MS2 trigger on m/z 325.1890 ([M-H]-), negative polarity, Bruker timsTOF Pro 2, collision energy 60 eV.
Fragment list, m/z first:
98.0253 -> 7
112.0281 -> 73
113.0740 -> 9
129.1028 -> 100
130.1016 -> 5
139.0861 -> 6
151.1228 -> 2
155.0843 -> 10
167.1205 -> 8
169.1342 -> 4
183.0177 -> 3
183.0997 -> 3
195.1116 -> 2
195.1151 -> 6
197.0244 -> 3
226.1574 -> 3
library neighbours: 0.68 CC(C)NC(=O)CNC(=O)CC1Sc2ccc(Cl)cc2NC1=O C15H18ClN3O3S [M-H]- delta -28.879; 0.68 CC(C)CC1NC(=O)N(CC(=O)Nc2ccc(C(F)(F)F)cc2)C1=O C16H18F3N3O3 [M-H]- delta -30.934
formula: C15H26N4O4
fragments: 167.1205 C9H15N2O-, 155.0843 C7H11N2O2-, 129.1028 C6H13N2O-, 113.0740 C5H9N2O-, 112.0281 C4H4N2O2-
smiles: O=C(NC)C(NC(=O)C1CCCN1C(=O)CNC(C)=O)C(C)C
